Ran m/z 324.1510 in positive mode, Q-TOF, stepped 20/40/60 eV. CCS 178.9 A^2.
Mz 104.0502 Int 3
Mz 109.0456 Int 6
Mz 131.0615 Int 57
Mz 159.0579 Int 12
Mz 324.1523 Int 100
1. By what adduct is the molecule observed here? [M+H]+
2. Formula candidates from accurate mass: C19H18FN3O (+1.0 ppm), C12H26N3O3PS (+1.5 ppm), C14H24F2NO3P (-7.6 ppm); 36 CHNOPSFCl formulas within 10 ppm
3. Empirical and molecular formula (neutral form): C19H18FN3O
4. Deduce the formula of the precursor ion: C19H19FN3O+
5. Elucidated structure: O=C(Cc1c[nH]c2ncccc12)N(Cc1ccccc1F)C1CC1
